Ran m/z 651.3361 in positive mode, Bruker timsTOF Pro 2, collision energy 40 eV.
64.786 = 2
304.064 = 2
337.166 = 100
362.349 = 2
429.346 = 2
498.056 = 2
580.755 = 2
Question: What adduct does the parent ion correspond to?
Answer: [2M+Na]+
Question: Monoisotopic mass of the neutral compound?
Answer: 314.1743
Question: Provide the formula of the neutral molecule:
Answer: C17H22N4O2
